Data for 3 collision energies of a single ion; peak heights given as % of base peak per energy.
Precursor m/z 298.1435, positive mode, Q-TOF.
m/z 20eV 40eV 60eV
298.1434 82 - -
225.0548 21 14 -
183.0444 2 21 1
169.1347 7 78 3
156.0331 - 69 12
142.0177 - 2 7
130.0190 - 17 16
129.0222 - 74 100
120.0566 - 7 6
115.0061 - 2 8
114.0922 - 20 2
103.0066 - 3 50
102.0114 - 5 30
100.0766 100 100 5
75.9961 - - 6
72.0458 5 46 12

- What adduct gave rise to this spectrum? [M+H]+
- Assigned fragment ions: 225.0548 C9H10ClN4O+; 183.0444 C7H8ClN4+; 169.1347 C9H17N2O+; 156.0331 C6H7ClN3+; 114.0922 C6H12NO+; 100.0766 C5H10NO+; 72.0458 C3H6NO+
- State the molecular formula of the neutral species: C13H20ClN5O
- Putative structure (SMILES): CCN(CC)C(=O)N1CCN(c2ncncc2Cl)CC1
